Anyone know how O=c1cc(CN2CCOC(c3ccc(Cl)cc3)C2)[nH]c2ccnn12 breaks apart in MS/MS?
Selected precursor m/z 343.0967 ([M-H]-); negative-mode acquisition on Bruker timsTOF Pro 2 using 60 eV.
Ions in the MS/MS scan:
90.0355 2 / 92.0254 2 / 92.0504 6 / 105.0334 6 [C7H5O-] / 106.0411 4 [C5H4N3-] / 108.0208 2 / 111.0004 4 [C6H4Cl-] / 118.0307 57 / 119.0489 9 [C8H7O-] / 133.0284 4 / 134.0351 3 [C6H4N3O-] / 147.0440 100 / 153.0120 3 [C8H6ClO-] / 159.0316 3 [C7H3N4O-] / 173.0468 3 [C8H5N4O-] / 175.0626 6 [C8H7N4O-]
